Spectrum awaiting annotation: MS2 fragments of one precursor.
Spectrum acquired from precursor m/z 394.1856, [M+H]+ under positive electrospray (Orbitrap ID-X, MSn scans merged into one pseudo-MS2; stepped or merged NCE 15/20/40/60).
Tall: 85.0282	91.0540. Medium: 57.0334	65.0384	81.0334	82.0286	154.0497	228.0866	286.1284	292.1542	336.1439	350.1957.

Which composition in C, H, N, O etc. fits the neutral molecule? C20H27NO7. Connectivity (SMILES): c1ccccc1COC(=O)NC1CC(OCC(=O)OCC)C2OC(C)(C)OC12.
